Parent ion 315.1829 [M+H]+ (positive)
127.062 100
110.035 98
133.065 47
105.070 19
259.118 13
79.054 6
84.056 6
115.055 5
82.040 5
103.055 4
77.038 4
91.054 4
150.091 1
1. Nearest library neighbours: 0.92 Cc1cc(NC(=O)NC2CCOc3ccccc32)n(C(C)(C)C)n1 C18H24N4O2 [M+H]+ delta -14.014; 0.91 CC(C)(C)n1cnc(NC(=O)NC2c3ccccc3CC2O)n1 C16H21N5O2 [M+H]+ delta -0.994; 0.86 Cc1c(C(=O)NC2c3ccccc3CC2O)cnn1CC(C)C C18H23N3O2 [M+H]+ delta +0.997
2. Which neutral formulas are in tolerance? C14H23FN4O3 (+0.7 ppm), C17H22N4O2 (+4.3 ppm), C17H30OS2 (+5.8 ppm); 26 CHNOPSFCl formulas within 10 ppm
3. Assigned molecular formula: C17H22N4O2
4. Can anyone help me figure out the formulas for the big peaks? 259.118 C13H15N4O2+, 133.065 C9H9O+, 127.062 C4H7N4O+, 115.055 C9H7+, 110.035 C4H4N3O+, 105.070 C8H9+, 84.056 C3H6N3+, 79.054 C6H7+
5. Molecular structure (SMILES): CC(C)(C)n1nccc1NC(=O)NC1c2ccccc2CC1O
6. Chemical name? 3-(1-tert-butyl-1H-pyrazol-5-yl)-1-(2-hydroxy-2,3-dihydro-1H-inden-1-yl)urea
7. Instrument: Bruker timsTOF Pro 2
8. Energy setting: 20/40/60 eV combined
9. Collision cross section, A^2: 171.1
